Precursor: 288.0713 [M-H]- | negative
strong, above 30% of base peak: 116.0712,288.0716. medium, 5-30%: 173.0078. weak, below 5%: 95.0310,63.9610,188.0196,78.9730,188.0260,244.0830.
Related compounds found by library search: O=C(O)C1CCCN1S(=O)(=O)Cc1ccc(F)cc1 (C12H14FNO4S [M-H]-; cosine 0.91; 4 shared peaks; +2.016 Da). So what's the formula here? C12H16FNO4S. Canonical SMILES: CC(C)C(NS(=O)(=O)Cc1ccc(F)cc1)C(=O)O. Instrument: Bruker timsTOF Pro 2. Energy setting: 20/40/60 eV combined. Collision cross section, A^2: 160.1.
